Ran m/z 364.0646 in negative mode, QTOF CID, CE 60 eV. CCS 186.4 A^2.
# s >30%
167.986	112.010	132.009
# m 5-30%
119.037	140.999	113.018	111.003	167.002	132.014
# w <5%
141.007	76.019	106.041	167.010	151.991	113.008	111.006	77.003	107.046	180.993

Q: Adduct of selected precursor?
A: [M-H]-
Q: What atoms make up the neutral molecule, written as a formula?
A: C15H16ClN5O2S
Q: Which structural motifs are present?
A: amide; methoxy; aniline nitrogen; benzene ring; imidazole; aryl chloride
Q: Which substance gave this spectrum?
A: N-(5-chloro-2-methoxyphenyl)-2-[methyl({6-methylimidazo[2,1-b][1,3,4]thiadiazol-2-yl})amino]acetamide
Q: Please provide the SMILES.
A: Cc1cn2nc(N(C)CC(=O)Nc3cc(Cl)ccc3OC)sc2n1
